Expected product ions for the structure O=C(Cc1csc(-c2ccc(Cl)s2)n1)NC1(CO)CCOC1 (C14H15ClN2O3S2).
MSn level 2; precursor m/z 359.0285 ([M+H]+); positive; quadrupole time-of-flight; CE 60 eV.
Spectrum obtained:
large (> 30 %):
143.9675 213.9553
medium (5–30 %):
70.9960 151.9765 178.9866
small (≤ 5 %):
83.0499 186.9448 240.9668
